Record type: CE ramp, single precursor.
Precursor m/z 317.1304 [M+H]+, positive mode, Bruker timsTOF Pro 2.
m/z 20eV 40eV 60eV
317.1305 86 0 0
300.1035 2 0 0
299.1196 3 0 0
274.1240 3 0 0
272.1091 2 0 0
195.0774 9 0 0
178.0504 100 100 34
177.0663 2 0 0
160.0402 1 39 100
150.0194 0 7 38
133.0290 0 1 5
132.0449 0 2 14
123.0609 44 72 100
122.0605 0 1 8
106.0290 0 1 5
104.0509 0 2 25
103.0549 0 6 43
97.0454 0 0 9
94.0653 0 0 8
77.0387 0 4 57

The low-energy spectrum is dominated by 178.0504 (C9H8NO3+), the high-energy spectrum by 123.0609 (C8H8F+).
fragments: 178.0504 C9H8NO3+; 150.0194 C7H4NO3+; 132.0449 C8H6NO+; 123.0609 C8H8F+; 77.0387 C6H5+
formula: C17H17FN2O3
smiles: Cc1ccc(CNC(=O)c2coc3c2C(=O)NCCC3)cc1F
